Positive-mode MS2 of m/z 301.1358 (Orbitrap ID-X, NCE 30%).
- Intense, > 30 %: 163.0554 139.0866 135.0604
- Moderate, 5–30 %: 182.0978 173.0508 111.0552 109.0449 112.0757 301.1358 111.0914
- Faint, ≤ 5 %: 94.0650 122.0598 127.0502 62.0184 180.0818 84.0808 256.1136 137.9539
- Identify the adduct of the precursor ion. [M+H]+
- Formulas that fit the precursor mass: C10H17FN8S (+1.4 ppm), C15H22FO3P (-1.8 ppm), C16H22ClFO2 (-2.4 ppm), C17H17FN2O2 (+3.7 ppm); 19 CHNOPSFCl formulas within 5 ppm
- Give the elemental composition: C17H17FN2O2
- Main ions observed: 163.0554 C10H8FO+; 139.0866 C7H11N2O+; 135.0604 C9H8F+; 111.0552 C5H7N2O+; 109.0449 C7H6F+
- Precursor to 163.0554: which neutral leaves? C7H10N2O
- SMILES: O=C(Nc1noc2c1CCCC2)C1CC1c1ccc(F)cc1
